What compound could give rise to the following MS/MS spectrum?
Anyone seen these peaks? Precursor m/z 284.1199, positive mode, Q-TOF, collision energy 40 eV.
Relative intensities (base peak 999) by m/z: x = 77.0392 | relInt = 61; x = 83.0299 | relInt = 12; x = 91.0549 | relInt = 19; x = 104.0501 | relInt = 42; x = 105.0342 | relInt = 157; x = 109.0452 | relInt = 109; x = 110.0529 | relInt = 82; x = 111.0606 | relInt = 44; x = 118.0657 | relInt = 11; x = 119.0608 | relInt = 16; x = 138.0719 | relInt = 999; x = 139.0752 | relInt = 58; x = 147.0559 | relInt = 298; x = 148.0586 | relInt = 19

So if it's [M+H]+, the molecule itself is 284.1199 - 1.0073 = 283.1126 Da.
Filtering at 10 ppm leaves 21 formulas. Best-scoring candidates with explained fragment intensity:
C16H14FN3O +1.9 ppm, 95%
C13H15F2N3O2 -2.2 ppm, 95%
C14H19FNO2P -4.0 ppm, 80%
C15H19ClFNO -4.6 ppm, 79%
C9H11F2N9 +7.3 ppm, 72%
Although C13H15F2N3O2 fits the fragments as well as C16H14FN3O does, the formula is C16H14FN3O (+1.9 ppm, RDBE 11).
Here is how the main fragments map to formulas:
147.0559 C8H7N2O+, loss of C8H8FN
138.0719 C8H9FN+, loss of C8H6N2O
111.0606 C7H8F+, loss of C9H7N3O
110.0529 C7H7F+, loss of C9H8N3O
109.0452 C7H6F+, loss of C9H9N3O; fluorobenzyl
Assign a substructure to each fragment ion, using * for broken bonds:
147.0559 *c1nnc(-c2ccccc2)o1
138.0719 *CNc1ccc(C)c(F)c1
111.0606 *c1ccc(C)c(F)c1
110.0529 *c1ccc(C)c(F)c1
Assigned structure N(Cc1nnc(-c2ccccc2)o1)c1ccc(C)c(F)c1; molecular formula C16H14FN3O.
